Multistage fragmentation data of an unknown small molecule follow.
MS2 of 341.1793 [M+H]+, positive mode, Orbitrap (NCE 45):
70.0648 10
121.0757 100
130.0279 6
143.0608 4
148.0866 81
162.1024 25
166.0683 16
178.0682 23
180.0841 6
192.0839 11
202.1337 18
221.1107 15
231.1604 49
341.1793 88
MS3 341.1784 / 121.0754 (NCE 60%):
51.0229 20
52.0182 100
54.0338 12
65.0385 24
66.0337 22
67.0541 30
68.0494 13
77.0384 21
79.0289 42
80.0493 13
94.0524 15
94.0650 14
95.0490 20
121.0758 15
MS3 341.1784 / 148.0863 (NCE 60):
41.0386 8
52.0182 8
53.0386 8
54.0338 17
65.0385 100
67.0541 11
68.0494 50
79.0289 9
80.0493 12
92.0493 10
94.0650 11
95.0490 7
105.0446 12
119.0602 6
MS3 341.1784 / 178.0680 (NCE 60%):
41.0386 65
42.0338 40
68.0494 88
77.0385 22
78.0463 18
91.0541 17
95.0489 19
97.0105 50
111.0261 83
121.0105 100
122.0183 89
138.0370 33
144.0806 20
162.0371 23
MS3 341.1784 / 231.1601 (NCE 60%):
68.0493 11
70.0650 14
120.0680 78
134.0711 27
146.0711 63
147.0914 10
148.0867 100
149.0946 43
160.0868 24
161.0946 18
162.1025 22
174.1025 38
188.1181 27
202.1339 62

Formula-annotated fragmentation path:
C19H25N4S+, minus C12H16N2S gives C7H9N2+
C19H25N4S+, minus C11H15NS gives C8H10N3+
C19H25N4S+, minus C9H13N3 gives C10H12NS+
C19H25N4S+, minus C6H6S gives C13H19N4+
- Neutral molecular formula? C19H24N4S
- What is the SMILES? C1(c2cc(N3CCC(N4CCc5sccc5C4)CC3)ncn2)CC1
